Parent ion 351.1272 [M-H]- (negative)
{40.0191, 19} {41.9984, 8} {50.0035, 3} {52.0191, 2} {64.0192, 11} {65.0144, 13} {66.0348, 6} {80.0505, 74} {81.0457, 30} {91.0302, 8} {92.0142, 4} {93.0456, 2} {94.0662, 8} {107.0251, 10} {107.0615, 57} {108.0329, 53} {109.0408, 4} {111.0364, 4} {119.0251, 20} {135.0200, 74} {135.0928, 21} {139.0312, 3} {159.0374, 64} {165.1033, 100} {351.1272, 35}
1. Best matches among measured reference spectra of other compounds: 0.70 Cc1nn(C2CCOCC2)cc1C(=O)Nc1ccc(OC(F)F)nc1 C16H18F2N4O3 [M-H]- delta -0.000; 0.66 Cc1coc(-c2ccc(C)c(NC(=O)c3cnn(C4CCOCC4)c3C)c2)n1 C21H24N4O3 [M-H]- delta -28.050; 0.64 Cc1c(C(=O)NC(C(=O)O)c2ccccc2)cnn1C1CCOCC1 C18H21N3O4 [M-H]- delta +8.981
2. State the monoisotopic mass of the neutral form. 352.1347
3. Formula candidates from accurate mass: C12H23F3O8 (-0.1 ppm), C18H24O5S (+0.1 ppm), C16H18F2N4O3 (-0.6 ppm), C12H17FN10S (+0.7 ppm), C9H24ClF2N6O2P (-2.9 ppm); 40 CHNOPSFCl formulas within 5 ppm
4. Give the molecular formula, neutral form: C16H18F2N4O3
5. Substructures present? amide, pyridine, pyrazole
6. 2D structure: Cc1c(C(=O)Nc2ccc(OC(F)F)nc2)cnn1C1CCOCC1
7. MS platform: Orbitrap ID-X, MSn scans merged into one pseudo-MS2
8. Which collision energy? NCE 20/40/45/60 merged
